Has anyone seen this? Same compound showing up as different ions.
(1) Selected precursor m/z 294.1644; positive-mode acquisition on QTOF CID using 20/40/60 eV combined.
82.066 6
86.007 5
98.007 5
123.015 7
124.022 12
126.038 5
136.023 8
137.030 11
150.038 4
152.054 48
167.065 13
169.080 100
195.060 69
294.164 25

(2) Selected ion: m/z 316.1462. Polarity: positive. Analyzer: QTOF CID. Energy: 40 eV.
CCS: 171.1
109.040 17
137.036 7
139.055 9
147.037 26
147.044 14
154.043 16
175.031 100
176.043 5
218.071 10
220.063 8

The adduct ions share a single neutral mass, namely 293.1571 from 294.1644 as [M+H]+, 293.1570 from 316.1462 as [M+Na]+.
{"formula": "C15H23N3OS", "fragments": "from the [M+H]+ precursor, 195.060 C9H11N2OS+, 169.080 C8H13N2S+, 167.065 C8H11N2S+, 152.054 C8H10NS+, 124.022 C6H6NS+", "smiles": "c1cnc(C2CCN(C(=O)NC3CCCCC3)CC2)s1"}
